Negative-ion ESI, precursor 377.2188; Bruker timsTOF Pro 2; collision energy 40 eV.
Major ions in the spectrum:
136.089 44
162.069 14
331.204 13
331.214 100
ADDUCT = [M+HCOO]-
CANDIDATE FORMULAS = C18H28N4O2 (-1.9 ppm), C11H25FN10O (+2.7 ppm), C11H28N10S (-4.0 ppm), C16H27F3N4 (+5.5 ppm); 14 CHNOPSFCl formulas within 10 ppm
FORMULA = C18H28N4O2
NEUTRAL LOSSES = CH2O2 (formic acid from the adduct) to 331.214
GROUPS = urea, pyrazole
SMILES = n1cc2c([nH]1)CCC(NC(=O)NC1CCOC3(CCCCC3)C1)C2
NAME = 1-{1-oxaspiro[5.5]undecan-4-yl}-3-(4,5,6,7-tetrahydro-1H-indazol-5-yl)urea
